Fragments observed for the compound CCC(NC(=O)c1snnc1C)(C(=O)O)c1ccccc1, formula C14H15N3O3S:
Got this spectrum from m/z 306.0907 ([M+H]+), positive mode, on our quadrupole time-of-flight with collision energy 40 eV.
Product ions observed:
strong (>30%): 101.0170 [C3H5N2S+]
medium (5-30%): 91.0543 [C7H7+] 115.0546 [C9H7+] 117.0703 [C9H9+] 142.0655 [C10H8N+] 144.0230 [C4H6N3OS+] 160.0766 [C10H10NO+]
weak (<5%): 79.0549 [C6H7+] 107.0499 [C7H7O+]
